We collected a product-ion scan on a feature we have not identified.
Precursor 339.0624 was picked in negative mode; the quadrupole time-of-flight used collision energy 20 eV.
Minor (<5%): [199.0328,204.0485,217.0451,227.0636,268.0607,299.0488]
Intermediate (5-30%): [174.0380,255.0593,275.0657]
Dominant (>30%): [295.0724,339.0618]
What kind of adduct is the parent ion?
[M-H]-
What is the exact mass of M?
340.0693
Which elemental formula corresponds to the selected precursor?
C15H13F2N2O3S-
Fragment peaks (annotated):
299.0488 C15H11N2O3S-; 295.0724 C14H13F2N2OS-; 275.0657 C14H12FN2OS-; 255.0593 C14H11N2OS-; 174.0380 C10H8NS-
What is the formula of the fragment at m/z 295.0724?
C14H13F2N2OS-
So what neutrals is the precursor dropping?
CO2 (carbon dioxide) to 295.0724
Deduce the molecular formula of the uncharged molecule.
C15H14F2N2O3S
Rings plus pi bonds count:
9
Functional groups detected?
carboxylic acid; amide; pyridine; thiophene
Can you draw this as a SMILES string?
C(C(F)F)C(NC(=O)c1ccc(-c2cccs2)nc1C)C(=O)O
Compound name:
4,4-difluoro-2-{[2-methyl-6-(thiophen-2-yl)pyridin-3-yl]formamido}butanoic acid
